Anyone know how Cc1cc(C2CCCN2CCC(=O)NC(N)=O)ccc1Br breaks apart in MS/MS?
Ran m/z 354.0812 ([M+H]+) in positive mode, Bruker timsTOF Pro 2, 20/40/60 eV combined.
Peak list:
STRONG, >30% | 129.071 [C10H9+] 144.094 [C11H12+] 182.981 [C8H8Br+] 252.039 [C12H15BrN+] 337.056 [C15H18BrN2O2+]
MEDIUM, 5-30% | 128.063 [C10H8+] 143.087 [C11H11+] 223.012 [C11H12Br+] 311.076 [C14H20BrN2O+] 354.082 [C15H21BrN3O2+]
WEAK, <5% | 127.054 240.039 [C11H15BrN+]
